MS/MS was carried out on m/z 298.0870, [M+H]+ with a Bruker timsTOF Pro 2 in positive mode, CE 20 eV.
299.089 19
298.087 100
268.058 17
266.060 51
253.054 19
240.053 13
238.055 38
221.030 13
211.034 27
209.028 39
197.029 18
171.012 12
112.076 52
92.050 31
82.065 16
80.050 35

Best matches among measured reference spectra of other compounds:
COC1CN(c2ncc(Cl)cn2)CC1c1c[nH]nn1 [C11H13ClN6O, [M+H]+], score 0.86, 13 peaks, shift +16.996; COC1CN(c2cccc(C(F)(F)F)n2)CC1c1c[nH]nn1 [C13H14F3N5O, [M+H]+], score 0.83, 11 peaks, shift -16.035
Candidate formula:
C12H13ClFN5O
Anyone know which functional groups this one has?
methoxy; pyridine; pyrrolidine; aryl fluoride; aryl chloride
Give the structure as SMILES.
COC1CN(c2ncc(Cl)cc2F)CC1c1c[nH]nn1
Can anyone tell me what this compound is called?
5-chloro-3-fluoro-2-[(3S,4S)-3-methoxy-4-(1H-1,2,3-triazol-4-yl)pyrrolidin-1-yl]pyridine
